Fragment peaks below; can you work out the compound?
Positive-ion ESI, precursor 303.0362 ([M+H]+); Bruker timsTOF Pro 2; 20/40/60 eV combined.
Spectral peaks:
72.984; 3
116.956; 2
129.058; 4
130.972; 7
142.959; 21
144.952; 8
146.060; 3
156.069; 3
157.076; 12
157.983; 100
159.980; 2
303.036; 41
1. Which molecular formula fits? C15H11ClN2OS
2. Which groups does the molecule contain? amide; benzene ring; pyridine; thiophene; aryl chloride
3. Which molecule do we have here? 5-chloro-N-methyl-N-(quinolin-5-yl)thiophene-2-carboxamide
4. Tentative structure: CN(C(=O)c1ccc(Cl)s1)c1cccc2ncccc12
